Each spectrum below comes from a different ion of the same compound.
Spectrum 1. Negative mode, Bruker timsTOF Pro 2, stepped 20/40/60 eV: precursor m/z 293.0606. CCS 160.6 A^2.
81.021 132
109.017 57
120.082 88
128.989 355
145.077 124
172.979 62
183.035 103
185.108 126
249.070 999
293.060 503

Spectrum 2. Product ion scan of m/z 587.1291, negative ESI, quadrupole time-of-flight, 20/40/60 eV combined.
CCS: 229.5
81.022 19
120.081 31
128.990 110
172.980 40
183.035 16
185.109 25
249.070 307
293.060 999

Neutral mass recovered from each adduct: 294.0679 from 293.0606 as [M-H]-, 294.0682 from 587.1291 as [2M-H]-.
1. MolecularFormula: C13H14N2O4S
2. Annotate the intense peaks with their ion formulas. from the [2M-H]- precursor, 293.060 C13H13N2O4S-, 249.070 C12H13N2O2S-, 120.081 C8H10N-
3. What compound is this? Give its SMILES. Cc1cccc(NS(=O)(=O)c2c[nH]c(C(=O)O)c2)c1C
4. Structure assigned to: 4-[(2,3-dimethylphenyl)sulfamoyl]-1H-pyrrole-2-carboxylic acid
